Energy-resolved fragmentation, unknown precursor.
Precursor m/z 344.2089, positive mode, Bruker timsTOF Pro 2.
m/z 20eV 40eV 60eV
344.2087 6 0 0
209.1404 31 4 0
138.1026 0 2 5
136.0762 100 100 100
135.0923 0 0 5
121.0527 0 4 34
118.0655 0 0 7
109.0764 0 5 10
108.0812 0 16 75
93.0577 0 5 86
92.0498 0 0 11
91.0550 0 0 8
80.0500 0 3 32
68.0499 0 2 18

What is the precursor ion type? [M+H]+. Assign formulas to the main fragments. 209.1404 C10H17N4O+; 136.0762 C8H10NO+; 108.0812 C7H10N+; 93.0577 C6H7N+; 92.0498 C6H6N+; 80.0500 C5H6N+; 68.0499 C4H6N+. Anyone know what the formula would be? C18H25N5O2. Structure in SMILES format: Cc1c(C2CN(C(=O)c3cc[nH]c3C(C)C)CC2C(N)=O)cnn1C.
